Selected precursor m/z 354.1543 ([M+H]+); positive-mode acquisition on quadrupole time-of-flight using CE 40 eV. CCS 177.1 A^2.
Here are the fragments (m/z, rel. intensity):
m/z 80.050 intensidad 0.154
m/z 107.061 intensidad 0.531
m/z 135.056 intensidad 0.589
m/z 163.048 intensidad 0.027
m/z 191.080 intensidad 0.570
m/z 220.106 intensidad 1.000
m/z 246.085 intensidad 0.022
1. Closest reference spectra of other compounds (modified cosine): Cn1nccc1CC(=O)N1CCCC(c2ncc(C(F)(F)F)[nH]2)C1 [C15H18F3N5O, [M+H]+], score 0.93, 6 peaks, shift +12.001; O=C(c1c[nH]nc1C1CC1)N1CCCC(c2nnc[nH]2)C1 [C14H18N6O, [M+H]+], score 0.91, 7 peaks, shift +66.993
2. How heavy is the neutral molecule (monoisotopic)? 353.1463
3. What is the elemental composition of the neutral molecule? C16H18F3N5O
4. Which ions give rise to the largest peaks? 220.106 C9H13F3N3+; 191.080 C8H10F3N2+; 135.056 C7H7N2O+; 107.061 C6H7N2+
5. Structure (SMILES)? O=C(c1c[nH]nc1C1CC1)N1CCCC(c2ncc(C(F)(F)F)[nH]2)C1
6. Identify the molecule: 1-(3-cyclopropyl-1H-pyrazole-4-carbonyl)-3-[5-(trifluoromethyl)-1H-imidazol-2-yl]piperidine
